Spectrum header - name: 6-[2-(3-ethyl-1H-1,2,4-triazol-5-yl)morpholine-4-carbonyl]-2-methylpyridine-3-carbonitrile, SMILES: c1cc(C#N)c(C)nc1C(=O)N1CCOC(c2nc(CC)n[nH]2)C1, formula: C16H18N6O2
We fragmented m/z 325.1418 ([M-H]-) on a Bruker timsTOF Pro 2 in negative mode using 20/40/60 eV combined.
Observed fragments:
95.0492 ... 3.2, 110.0725 ... 7.0 C5H8N3-, 117.0459 ... 50.3 C7H5N2-, 131.0616 ... 4.1 C8H7N2-, 136.0516 ... 2.8 C6H6N3O-, 138.0675 ... 11.9 C6H8N3O-, 158.0735 ... 2.4 C9H8N3-, 161.0358 ... 42.4, 163.0983 ... 2.7 C8H11N4-, 226.1102 ... 2.5 C12H12N5-, 238.1112 ... 2.2 C13H12N5-, 267.1363 ... 5.4 C14H15N6-, 297.1472 ... 5.7 C15H17N6O-, 325.1420 ... 100.0 C16H17N6O2-
CCS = 178.1
